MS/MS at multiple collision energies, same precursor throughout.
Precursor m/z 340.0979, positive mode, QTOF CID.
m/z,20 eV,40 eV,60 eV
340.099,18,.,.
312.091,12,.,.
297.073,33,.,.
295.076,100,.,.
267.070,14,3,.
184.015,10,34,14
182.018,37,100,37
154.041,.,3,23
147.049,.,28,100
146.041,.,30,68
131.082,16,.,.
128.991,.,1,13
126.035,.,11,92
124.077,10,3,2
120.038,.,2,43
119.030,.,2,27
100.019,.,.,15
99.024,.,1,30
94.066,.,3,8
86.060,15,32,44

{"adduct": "[M+H]+", "formula": "C14H15ClFN5O2", "smiles": "NC(=O)C1COCCN1Cc1cn(-c2ccc(F)c(Cl)c2)nn1", "name": "4-{[1-(3-chloro-4-fluorophenyl)-1H-1,2,3-triazol-4-yl]methyl}morpholine-3-carboxamide"}
